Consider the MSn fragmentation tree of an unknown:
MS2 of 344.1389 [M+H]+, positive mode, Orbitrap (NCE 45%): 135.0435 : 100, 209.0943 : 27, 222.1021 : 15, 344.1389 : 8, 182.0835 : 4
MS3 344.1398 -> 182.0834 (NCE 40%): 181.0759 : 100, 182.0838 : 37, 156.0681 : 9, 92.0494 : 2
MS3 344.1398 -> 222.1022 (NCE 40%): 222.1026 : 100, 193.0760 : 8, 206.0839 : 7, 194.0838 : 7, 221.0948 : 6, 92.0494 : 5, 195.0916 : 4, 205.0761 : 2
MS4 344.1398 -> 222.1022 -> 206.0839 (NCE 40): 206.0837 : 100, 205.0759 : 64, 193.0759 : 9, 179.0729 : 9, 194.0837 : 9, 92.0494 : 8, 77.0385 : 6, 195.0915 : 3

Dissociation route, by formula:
C21H18N3O2+ -(C7H6O2)-> C14H12N3+ -(H2N)-> C14H10N2+
Question: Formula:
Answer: C21H17N3O2
Question: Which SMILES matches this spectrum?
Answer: c1cc(NCc2ccc3c(c2)OCO3)cc(-c2nc3ccccc3[nH]2)c1
